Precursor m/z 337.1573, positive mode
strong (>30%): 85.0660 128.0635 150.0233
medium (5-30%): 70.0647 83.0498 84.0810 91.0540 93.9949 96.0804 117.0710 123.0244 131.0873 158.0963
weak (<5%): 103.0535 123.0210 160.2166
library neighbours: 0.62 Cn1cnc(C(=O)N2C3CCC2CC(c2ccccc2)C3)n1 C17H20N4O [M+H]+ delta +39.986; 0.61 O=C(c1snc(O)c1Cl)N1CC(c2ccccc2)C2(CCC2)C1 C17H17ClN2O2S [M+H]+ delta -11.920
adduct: [M+H]+
candidate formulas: C17H24N2O3S (-2.2 ppm), C12H19F3N6O2 (-6.4 ppm), C7H23Cl2FN10 (+9.5 ppm), C17H24ClF3O (+9.7 ppm); 52 CHNOPSFCl formulas within 10 ppm
formula: C17H24N2O3S
smiles: CN(C1CCOCC1)S(=O)(=O)N1CC=C(c2ccccc2)CC1
instrument: Bruker timsTOF Pro 2
collision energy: 60 eV
ccs: 253.7
